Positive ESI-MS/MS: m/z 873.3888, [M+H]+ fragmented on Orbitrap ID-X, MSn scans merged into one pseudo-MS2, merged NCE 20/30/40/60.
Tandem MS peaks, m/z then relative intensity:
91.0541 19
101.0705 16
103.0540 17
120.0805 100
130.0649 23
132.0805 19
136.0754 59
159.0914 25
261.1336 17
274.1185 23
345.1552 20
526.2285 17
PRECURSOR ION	C42H53N10O11+
FRAGMENTS	345.1552 C17H21N4O4+; 159.0914 C10H11N2+; 136.0754 C8H10NO+; 132.0805 C9H10N+; 130.0649 C9H8N+; 120.0805 C8H10N+; 101.0705 C4H9N2O+; 91.0541 C7H7+
FORMULA	C42H52N10O11
GROUPS	amide; phenol; alcohol; primary amine; benzene ring; indole
SMILES	OCC(NC(=O)C(Cc1ccc(O)cc1)NC(=O)C(Cc1ccccc1)NC(=O)C(CO)NC(=O)C(C)NC(=O)CN)C(=O)NC(Cc1c[nH]c2ccccc12)C(=O)NCC(N)=O
NAME	Leucokinin VIII
